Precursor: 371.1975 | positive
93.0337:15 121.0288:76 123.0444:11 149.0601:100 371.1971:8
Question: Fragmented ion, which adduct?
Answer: [M+H]+
Question: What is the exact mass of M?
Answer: 370.1893
Question: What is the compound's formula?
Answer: C21H26N2O4
Question: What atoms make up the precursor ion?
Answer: C21H27N2O4+
Question: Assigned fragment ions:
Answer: 149.0601 C9H9O2+; 123.0444 C7H7O2+; 121.0288 C7H5O2+; 93.0337 C6H5O+
Question: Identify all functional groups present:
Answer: amide, benzene ring, piperidine, furan
Question: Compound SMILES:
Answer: C1CC(NC(=O)c2cc(C)oc2C)CCN1C(=O)c1ccc(OCC)cc1
Question: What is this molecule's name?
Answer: N-[1-(4-ethoxybenzoyl)piperidin-4-yl]-2,5-dimethylfuran-3-carboxamide
Question: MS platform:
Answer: Bruker timsTOF Pro 2
Question: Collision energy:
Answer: stepped 20/40/60 eV
Question: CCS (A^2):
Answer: 199.3
